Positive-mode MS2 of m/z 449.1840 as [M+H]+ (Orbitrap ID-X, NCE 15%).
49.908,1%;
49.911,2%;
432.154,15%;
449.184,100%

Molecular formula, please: C24H25ClN6O
Which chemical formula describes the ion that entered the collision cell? C24H26ClN6O+
